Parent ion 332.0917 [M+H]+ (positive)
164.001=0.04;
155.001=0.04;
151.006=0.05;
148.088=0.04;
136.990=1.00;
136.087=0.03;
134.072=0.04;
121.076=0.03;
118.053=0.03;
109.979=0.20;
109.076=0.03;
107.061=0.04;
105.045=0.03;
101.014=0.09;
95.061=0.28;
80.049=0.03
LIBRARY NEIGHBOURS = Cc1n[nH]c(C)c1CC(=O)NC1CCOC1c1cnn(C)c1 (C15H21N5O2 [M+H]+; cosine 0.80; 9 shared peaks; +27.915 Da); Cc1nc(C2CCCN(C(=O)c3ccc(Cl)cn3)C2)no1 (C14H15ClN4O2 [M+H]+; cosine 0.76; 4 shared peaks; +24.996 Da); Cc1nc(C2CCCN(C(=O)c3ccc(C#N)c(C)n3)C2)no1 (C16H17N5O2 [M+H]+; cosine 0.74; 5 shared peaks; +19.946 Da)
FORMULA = C15H14ClN5O2
FRAGMENTS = 164.001 C7H3ClN3+, 155.001 C6H4ClN2O+, 151.006 C7H4ClN2+, 148.088 C8H10N3+, 136.990 C6H2ClN2+, 109.979 C5HClN+, 101.014 C6HN2+, 95.061 C5H7N2+
SMILES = Cn1cc(C2OCCC2NC(=O)c2ncc(C#N)cc2Cl)cn1
INSTRUMENT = Bruker timsTOF Pro 2
COLLISION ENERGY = 60 eV
CCS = 184.3
